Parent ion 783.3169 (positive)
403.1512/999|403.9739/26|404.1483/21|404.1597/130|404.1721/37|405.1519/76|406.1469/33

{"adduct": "[2M+Na]+", "neutral_mass": "380.1631", "formula": "C16H24N6O3S", "instrument": "Bruker timsTOF Pro 2", "collision_energy": "20 eV", "ccs": "271.5"}
